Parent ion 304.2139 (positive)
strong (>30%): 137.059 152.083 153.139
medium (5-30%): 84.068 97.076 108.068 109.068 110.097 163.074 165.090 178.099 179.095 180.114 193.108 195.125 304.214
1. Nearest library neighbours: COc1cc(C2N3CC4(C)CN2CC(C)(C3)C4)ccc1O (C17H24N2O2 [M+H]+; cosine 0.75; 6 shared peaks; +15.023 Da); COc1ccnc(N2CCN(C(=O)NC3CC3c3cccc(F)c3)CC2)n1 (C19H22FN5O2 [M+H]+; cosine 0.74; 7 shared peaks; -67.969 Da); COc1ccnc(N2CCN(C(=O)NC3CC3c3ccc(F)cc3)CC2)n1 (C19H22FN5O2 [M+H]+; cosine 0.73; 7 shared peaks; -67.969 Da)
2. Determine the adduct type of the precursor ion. [M+H]+
3. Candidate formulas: C16H25N5O (+2.4 ppm), C15H30ClN3O (-3.7 ppm), C11H25F4N5 (+6.6 ppm), C15H29NO5 (+6.8 ppm), C13H29N5OS (-8.8 ppm); 8 CHNOPSFCl formulas within 10 ppm
4. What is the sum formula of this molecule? C16H25N5O
5. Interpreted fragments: 195.125 C9H15N4O+; 178.099 C9H12N3O+; 165.090 C8H11N3O+; 163.074 C8H9N3O+; 153.139 C9H17N2+; 152.083 C7H10N3O+; 137.059 C6H7N3O+; 110.097 C7H12N+
6. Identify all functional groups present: methoxy; tertiary amine; nitrile; piperazine
7. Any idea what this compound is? 5-[4-(6-methoxypyrazin-2-yl)piperazin-1-yl]-4,4-dimethylpentanenitrile
8. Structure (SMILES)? COc1cncc(N2CCN(CC(C)(C)CCC#N)CC2)n1
9. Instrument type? Bruker timsTOF Pro 2
10. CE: 40 eV
11. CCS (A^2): 176.4
